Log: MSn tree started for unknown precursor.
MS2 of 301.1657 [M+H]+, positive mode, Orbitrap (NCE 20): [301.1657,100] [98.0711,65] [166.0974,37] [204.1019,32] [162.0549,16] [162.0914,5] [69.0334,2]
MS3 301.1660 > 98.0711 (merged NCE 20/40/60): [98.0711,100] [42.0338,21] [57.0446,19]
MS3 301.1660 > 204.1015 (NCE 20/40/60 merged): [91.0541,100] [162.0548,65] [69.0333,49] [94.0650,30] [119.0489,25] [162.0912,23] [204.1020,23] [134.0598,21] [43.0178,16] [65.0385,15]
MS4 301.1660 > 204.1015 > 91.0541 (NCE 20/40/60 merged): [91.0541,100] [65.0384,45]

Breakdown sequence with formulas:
C16H21N4O2+ -(C12H13NO2)-> C4H8N3+
C16H21N4O2+ -(C4H7N3)-> C12H14NO2+ -(C5H7NO2)-> C7H7+
formula: C16H20N4O2
smiles: CC(=O)c1cccc(NC(=O)CC(C)n2nc(C)nc2C)c1
